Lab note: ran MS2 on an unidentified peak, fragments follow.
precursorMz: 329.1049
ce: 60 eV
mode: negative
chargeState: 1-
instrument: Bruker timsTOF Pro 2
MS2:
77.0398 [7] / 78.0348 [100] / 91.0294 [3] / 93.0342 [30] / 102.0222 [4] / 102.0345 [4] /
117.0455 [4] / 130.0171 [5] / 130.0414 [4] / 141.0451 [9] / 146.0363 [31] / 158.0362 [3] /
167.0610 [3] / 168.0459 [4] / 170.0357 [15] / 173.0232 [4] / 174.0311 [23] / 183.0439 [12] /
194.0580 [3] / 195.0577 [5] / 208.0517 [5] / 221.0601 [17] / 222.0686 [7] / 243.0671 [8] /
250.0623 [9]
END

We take [M-H]-, so the intact neutral weighs 329.1049 + 1.0073 = 330.1122 Da.
formula_candidates=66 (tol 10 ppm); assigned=C19H14N4O2; error=+1.5 ppm; rdbe=15
Explaining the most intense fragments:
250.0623 C14H8N3O2-, loss of C5H5N
243.0671 C15H7N4-, loss of C4H6O2
222.0686 C13H8N3O-, loss of C6H5NO
174.0311 C8H4N3O2-, loss of C11H9N
170.0357 C9H4N3O-, loss of C10H9NO
146.0363 C7H4N3O-, loss of C12H9NO
141.0451 C9H5N2-, loss of C10H8N2O2
78.0348 C5H4N-, loss of C14H9N3O2
77.0398 C6H5-, loss of C13H8N4O2
Structural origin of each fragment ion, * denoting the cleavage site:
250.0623 *C(=O)Nc1cc(-c2ccoc2)nn1-c1ccccc1
222.0686 *Nc1cc(-c2ccoc2)nn1-c1ccccc1
174.0311 *C(=O)Nc1cc(-c2ccoc2)nn1*
146.0363 *Nc1cc(-c2ccoc2)nn1*
Match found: C19H14N4O2 / O=C(Nc1cc(-c2ccoc2)nn1-c1ccccc1)c1cccnc1
